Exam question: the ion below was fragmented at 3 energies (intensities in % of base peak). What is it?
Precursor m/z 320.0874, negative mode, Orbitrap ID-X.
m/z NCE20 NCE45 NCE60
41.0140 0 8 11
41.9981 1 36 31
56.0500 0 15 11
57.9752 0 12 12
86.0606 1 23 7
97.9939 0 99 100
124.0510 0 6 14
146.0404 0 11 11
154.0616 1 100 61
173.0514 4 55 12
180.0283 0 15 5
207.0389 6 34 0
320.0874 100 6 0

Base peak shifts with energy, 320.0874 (C15H15FN3O2S-) first, then 97.9939 (C3H2N2S-) at the top of the ramp.
1. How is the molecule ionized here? [M-H]-
2. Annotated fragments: 207.0389 C10H8FN2S-; 97.9939 C3H2N2S-; 86.0606 C4H8NO-; 56.0500 C3H6N-; 41.9981 CNO-; 41.0140 CHN2-
3. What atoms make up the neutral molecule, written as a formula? C15H16FN3O2S
4. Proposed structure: O=C(Nc1ncc(Cc2cccc(F)c2)s1)N1CCOCC1
